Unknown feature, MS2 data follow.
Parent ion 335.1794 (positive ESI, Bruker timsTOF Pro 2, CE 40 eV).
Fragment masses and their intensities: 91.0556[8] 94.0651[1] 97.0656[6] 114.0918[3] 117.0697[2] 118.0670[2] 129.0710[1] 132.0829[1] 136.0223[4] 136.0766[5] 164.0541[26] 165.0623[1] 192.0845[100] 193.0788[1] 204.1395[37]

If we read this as [M+H]+, the neutral should be 335.1794 - 1.0073 = 334.1721 Da.
Mass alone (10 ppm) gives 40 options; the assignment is C18H26N2O2S, error +1.9 ppm, RDBE 7.
Top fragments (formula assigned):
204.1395 C13H18NO+, loss of C5H9NOS
192.0845 C11H14NS+, loss of C7H13NO2
164.0541 C9H10NS+, loss of C9H17NO2
136.0766 C8H10NO+, loss of C10H17NOS
114.0918 C6H12NO+, loss of C12H15NOS
97.0656 C6H9O+, loss of C12H18N2OS
91.0556 C7H7+, loss of C11H20N2O2S; benzyl/tropylium
Cleavage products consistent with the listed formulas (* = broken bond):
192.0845 *C(c1ccccc1)N1CCSCC1
136.0766 *NC(=O)C(*)c1ccccc1
114.0918 *NCC1CCCCO1
97.0656 *CC1CCCCO1
Spectrum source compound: O=C(NCC1CCCCO1)C(c1ccccc1)N1CCSCC1, C18H26N2O2S.
Caveat: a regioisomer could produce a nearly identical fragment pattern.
